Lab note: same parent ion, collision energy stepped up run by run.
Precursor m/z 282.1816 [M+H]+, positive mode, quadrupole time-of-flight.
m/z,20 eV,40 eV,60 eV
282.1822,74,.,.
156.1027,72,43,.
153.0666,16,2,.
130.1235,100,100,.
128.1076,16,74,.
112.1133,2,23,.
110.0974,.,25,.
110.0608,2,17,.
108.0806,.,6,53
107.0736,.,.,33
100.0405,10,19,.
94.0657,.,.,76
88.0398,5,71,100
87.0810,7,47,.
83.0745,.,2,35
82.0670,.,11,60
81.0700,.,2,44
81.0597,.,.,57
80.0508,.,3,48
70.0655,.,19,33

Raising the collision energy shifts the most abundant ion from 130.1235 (C7H16NO+) to 88.0398 (C3H6NO2+).
1. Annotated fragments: 156.1027 C8H14NO2+, 153.0666 C7H9N2O2+, 130.1235 C7H16NO+, 128.1076 C7H14NO+, 112.1133 C7H14N+, 110.0974 C7H12N+, 110.0608 C6H8NO+, 108.0806 C7H10N+
2. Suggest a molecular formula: C14H23N3O3
3. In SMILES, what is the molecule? CCc1noc(C)c1NC(=O)N1CCOC(C)(CC)C1
